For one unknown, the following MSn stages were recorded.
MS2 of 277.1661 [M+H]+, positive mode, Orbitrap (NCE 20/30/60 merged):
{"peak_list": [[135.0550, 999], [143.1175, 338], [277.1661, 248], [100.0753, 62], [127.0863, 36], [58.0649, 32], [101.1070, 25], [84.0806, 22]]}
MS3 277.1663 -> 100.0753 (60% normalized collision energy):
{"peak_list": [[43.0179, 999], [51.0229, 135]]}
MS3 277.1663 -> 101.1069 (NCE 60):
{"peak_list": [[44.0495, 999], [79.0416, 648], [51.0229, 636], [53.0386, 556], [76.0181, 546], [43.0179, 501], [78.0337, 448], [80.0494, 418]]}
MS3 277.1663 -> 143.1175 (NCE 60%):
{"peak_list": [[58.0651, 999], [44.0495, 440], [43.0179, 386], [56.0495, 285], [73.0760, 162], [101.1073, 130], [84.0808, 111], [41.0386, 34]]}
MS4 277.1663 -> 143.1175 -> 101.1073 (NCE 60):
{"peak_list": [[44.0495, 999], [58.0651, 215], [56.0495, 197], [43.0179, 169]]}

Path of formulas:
C14H21N4O2+ -(C9H11N3O)-> C5H10NO+
C14H21N4O2+ -(C9H8N2O2)-> C5H13N2+
C14H21N4O2+ -(C7H6N2O)-> C7H15N2O+ -(C2H2O)-> C5H13N2+
{"formula": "C14H20N4O2", "smiles": "CC(=O)N1CCCN(C(=O)Nc2ccncc2C)CC1"}
